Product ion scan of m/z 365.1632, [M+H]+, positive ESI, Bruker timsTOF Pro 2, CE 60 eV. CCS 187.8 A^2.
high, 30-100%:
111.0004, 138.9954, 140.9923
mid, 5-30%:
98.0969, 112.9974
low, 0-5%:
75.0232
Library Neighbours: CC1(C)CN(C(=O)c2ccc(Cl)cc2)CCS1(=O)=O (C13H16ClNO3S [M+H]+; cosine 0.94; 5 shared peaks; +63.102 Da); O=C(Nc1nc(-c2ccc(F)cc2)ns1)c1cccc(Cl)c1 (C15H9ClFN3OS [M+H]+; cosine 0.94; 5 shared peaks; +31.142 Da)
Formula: C19H25ClN2O3
Smiles: CC1(O)CCCN(C(=O)C2CCCN(C(=O)c3ccc(Cl)cc3)C2)C1
